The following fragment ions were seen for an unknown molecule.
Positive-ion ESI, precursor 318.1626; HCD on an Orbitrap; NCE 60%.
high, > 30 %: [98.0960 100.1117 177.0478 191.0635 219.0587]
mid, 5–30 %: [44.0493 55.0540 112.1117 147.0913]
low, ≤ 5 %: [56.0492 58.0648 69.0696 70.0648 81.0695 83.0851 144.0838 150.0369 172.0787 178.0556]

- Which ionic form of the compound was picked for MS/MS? [M+H]+
- neutral_monoisotopic_mass: 317.1562
- What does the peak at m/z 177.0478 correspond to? C9H9N2S+
- Neutral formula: C17H23N3OS
- What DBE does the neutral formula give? 8
- Annotation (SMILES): Cc1cc2nc(SCC(=O)N3CCCCCC3)[nH]c2cc1C
